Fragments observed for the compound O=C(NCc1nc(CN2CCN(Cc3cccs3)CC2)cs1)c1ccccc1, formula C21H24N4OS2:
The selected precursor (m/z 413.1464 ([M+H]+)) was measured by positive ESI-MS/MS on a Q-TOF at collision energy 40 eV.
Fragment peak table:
97.011(100) C5H5S+
84.068(20) C4H8N2+
105.034(13) C7H5O+
315.128(9) C16H19N4OS+
231.059(9) C12H11N2OS+
99.007(5)
83.060(4) C4H7N2+
134.061(3) C8H8NO+
210.094(2)
233.066(2)
